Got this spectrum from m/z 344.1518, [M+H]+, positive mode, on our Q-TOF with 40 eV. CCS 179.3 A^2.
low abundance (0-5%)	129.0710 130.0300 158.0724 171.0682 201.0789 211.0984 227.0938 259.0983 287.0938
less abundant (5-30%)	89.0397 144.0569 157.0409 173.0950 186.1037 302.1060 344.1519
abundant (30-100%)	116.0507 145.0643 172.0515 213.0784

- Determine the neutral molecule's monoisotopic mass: 343.1433
- Ion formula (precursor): C20H18N5O+
- Annotation, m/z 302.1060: C17H12N5O+
- Which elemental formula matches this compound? C20H17N5O
- Total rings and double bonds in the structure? 15
- Translate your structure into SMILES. C=CCN(Cc1cccc(C#N)c1)C(=O)c1ccc(-c2ncn[nH]2)cc1
